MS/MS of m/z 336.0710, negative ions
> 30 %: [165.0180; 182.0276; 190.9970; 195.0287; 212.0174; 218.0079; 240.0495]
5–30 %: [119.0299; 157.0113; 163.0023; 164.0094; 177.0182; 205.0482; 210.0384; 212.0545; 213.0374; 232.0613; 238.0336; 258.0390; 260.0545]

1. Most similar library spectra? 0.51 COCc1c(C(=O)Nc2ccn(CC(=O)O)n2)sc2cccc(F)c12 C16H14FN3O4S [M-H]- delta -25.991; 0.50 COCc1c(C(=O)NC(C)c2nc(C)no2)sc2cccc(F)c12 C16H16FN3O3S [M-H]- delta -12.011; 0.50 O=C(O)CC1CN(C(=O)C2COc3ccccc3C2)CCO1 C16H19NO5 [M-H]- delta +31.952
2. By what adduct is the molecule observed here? [M-H]-
3. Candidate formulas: C16H16FNO4S (-0.4 ppm), C11H16F5NO3S (+3.5 ppm), C10H20N5O2PS2 (-3.9 ppm); 81 CHNOPSFCl formulas within 10 ppm
4. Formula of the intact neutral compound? C16H16FNO4S
5. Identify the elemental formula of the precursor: C16H15FNO4S-
6. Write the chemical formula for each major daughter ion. 240.0495 C11H11FNO2S-; 218.0079 C11H5FNOS-; 195.0287 C10H8FOS-; 190.9970 C10H4FOS-; 165.0180 C9H6FS-
7. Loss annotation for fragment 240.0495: C5H4O2
8. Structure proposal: COCc1c(C(=O)N2CCCC2C(=O)O)sc2cccc(F)c12
9. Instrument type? Bruker timsTOF Pro 2
10. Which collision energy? 40 eV
11. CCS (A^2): 176.7
